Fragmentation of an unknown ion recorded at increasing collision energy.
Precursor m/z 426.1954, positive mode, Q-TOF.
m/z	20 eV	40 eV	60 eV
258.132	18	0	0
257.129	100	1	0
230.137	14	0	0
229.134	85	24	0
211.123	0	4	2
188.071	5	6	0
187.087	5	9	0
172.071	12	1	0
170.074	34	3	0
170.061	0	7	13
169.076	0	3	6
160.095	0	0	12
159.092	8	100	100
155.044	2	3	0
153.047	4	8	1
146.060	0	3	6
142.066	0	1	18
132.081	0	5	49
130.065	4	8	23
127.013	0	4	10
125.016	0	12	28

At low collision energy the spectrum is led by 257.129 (C15H17N2O2+); at high energy, 159.092 (C10H11N2+) takes over.
{"adduct": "[M+H]+", "formula": "C24H28ClN3O2", "smiles": "CC(Cc1cccc(Cl)c1)NC(=O)C(Cc1c[nH]c2ccccc12)NC(=O)C(C)C", "name": "N-[1-(3-chlorophenyl)propan-2-yl]-3-(1H-indol-3-yl)-2-(2-methylpropanamido)propanamide"}
